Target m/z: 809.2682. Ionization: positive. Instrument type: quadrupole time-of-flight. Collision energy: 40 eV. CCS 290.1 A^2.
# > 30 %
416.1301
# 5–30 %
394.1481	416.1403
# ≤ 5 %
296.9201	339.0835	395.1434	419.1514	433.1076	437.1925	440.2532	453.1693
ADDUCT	[2M+Na]+
FORMULA	C18H18F3N5O2
